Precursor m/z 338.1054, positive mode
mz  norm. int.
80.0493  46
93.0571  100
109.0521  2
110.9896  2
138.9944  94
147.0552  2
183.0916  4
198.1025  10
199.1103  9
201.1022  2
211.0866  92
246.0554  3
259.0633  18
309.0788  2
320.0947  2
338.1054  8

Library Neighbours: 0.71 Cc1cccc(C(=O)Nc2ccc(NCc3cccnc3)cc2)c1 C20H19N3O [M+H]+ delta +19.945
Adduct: [M+H]+
Neutral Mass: 337.0982
Candidate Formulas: C19H16ClN3O (-0.2 ppm), C9H19N7O3S2 (-2.8 ppm), C8H19Cl2F2N7O (-4.4 ppm); 38 CHNOPSFCl formulas within 5 ppm
Formula: C19H16ClN3O
Precursor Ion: C19H17ClN3O+
Smiles: O=C(Nc1cccc(NCc2ccncc2)c1)c1ccccc1Cl
Instrument: Orbitrap ID-X
Collision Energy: 45% (normalized)
